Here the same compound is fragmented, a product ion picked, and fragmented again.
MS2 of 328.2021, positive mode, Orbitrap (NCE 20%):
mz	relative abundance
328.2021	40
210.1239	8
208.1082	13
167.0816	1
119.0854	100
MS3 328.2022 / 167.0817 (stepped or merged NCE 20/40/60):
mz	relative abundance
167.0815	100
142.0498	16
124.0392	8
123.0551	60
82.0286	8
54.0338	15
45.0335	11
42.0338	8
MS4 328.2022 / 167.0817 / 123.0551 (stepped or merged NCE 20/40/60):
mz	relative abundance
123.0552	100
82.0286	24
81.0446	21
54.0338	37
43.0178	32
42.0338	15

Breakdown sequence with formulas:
C19H26N3O2+, minus C11H15N gives C8H11N2O2+, minus C2H4O gives C6H7N2O+
Question: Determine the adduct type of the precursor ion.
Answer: [M+H]+
Question: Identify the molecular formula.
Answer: C19H25N3O2
Question: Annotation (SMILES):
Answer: Cc1nc(C(=O)N2CCN(Cc3ccc(C)c(C)c3)CC2)c(C)o1
Question: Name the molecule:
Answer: 1-(2,5-DIMETHYL-1,3-OXAZOLE-4-CARBONYL)-4-[(3,4-DIMETHYLPHENYL)METHYL]PIPERAZINE
